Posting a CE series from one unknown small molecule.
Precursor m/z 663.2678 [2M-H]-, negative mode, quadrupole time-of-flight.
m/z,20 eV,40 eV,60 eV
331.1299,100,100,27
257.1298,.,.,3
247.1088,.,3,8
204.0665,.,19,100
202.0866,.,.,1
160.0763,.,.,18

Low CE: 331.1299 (C17H19N2O5-) most intense. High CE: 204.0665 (C11H10NO3-) most intense.
{"fragments": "331.1299 C17H19N2O5-, 204.0665 C11H10NO3-, 160.0763 C10H10NO-", "formula": "C17H20N2O5", "smiles": "O=C(O)CC1CN(C(=O)c2cccc(N3CCCC3=O)c2)CCO1"}
